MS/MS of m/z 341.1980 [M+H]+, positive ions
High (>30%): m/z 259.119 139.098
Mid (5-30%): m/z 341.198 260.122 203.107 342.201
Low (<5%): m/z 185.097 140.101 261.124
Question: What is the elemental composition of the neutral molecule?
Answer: C19H24N4O2
Question: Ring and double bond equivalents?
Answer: 10
Question: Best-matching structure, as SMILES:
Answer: C1CCC(Oc2ccccc2C(=O)NCc2nncn2C2CC2)CC1
Question: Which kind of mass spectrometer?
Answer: Bruker timsTOF Pro 2
Question: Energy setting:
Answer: 20 eV
Question: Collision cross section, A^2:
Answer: 185.9
